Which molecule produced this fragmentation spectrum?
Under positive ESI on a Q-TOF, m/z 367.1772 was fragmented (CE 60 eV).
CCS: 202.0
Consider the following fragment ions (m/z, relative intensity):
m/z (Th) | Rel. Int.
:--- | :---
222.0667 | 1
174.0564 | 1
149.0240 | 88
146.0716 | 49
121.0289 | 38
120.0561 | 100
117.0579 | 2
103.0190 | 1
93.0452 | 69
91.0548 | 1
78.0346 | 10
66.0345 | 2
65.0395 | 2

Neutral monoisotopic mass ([M+H]+): 367.1772 - 1.0073 = 366.1699 Da
Searched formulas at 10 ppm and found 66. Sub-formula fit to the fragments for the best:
C13H22N10OS +0.1 ppm, 100%
C17H23FN4O4 -1.1 ppm, 100%
C20H22N4O3 +2.0 ppm, 100%
Fragment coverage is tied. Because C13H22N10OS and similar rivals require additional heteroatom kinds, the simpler C20H22N4O3 is chosen (+2.0 ppm; RDBE 12).
Product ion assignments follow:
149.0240 C8H5O3+, loss of C12H18N4
146.0716 C8H8N3+, loss of C12H15NO3
121.0289 C7H5O2+, loss of C13H18N4O
120.0561 C6H6N3+, loss of C14H17NO3
Candidate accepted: CC(NC(=O)c1cccc(C(=O)OC(C)(C)C)c1)c1nnc2ccccn12, C20H22N4O3.
